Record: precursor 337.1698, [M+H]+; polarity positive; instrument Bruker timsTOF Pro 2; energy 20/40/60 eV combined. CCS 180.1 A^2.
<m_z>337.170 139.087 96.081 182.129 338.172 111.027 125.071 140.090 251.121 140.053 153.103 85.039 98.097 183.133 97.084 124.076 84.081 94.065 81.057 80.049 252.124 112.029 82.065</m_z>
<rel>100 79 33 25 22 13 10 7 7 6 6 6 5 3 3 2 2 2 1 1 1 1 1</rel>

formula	C16H24N4O2S
groups	amide; tertiary amine; urea; piperidine; thiophene
name	2-[4-(2-oxoimidazolidin-1-yl)piperidin-1-yl]-N-[2-(thiophen-3-yl)ethyl]acetamide
smiles	O=C(CN1CCC(N2CCNC2=O)CC1)NCCc1ccsc1
